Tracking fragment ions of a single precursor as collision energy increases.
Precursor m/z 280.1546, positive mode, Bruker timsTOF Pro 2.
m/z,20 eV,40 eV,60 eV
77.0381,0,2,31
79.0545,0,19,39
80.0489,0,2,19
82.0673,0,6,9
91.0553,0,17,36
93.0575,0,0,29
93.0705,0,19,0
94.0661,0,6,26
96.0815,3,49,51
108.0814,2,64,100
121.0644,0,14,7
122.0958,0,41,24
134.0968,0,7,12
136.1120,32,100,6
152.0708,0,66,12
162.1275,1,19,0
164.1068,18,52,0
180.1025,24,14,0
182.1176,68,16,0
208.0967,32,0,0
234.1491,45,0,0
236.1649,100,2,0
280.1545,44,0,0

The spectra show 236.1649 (C14H22NO2+) as the strongest signal at low energy, with 108.0814 (C7H10N+) taking its place at high energy.
adduct	[M+H-H2O]+
fragments	236.1649 C14H22NO2+; 234.1491 C14H20NO2+; 208.0967 C11H14NO3+; 182.1176 C10H16NO2+; 180.1025 C10H14NO2+; 164.1068 C10H14NO+; 152.0708 C8H10NO2+; 136.1120 C9H14N+
formula	C15H23NO5
smiles	O=C(OCC1CC1)N1CCCC(O)(C2(C(=O)O)CCC2)C1
